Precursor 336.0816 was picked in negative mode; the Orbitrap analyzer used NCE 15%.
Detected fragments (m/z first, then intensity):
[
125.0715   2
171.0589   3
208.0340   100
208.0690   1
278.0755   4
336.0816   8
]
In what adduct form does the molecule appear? [M-H]-. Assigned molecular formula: C15H16FN3O3S. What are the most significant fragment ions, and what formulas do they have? 278.0755 C13H13FN3OS-, 208.0340 C9H7FN3S-. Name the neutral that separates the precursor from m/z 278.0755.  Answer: C2H2O2. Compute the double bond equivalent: 9. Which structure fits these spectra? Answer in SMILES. O=C(O)CSc1nnc(-c2ccc(F)cc2)n1CC1CCCO1.
